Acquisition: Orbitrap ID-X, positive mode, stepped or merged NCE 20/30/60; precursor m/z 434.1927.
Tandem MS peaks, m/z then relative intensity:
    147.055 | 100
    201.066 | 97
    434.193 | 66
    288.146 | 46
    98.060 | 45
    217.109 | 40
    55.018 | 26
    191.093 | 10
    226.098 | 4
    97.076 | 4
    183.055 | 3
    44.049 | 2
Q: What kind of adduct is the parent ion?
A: [M+H]+
Q: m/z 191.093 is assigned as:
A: C9H11N4O+
Q: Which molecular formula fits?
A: C22H23N7O3
Q: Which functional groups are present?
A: amide, benzene ring, pyrazole, pyrimidine
Q: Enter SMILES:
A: n1c(-n2nc(C)cc2C)ccc(=O)n1CCNC(=O)CCn1cnc2ccccc2c1=O
